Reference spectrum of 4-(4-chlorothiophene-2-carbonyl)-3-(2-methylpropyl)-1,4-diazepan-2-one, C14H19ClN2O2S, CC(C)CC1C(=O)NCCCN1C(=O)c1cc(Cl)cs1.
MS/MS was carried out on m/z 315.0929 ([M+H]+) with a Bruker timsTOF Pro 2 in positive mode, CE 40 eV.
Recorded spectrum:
{144.951 | 100% C5H2ClOS+; 202.009 | 19% C8H9ClNOS+; 173.978 | 7% C6H5ClNOS+}
CCS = 172.2
